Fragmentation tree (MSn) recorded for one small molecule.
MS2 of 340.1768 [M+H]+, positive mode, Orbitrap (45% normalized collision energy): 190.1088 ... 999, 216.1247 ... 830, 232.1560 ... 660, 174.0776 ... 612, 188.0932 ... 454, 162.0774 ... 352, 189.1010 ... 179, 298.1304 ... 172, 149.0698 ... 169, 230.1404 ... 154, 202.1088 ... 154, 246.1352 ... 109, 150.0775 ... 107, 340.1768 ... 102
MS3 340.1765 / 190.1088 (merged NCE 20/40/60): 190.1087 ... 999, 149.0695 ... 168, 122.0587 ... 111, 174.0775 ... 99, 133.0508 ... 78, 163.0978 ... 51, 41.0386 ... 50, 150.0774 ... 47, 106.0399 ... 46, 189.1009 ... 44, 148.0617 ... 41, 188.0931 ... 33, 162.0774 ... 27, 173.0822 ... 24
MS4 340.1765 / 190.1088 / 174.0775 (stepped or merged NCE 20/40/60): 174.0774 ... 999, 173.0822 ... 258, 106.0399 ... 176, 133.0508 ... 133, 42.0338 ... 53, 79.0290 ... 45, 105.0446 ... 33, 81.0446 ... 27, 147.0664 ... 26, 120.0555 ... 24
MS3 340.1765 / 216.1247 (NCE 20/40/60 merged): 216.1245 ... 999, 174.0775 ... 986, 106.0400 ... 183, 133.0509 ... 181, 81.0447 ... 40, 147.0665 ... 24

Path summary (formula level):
C18H22N5O2+, minus C9H10O2 gives C9H12N5+, minus CH4 gives C8H8N5+
C18H22N5O2+, minus C7H8O2 gives C11H14N5+
formula	C18H21N5O2
smiles	CCCN(CC1COc2ccccc2O1)c1ncnc2c1ncn2C
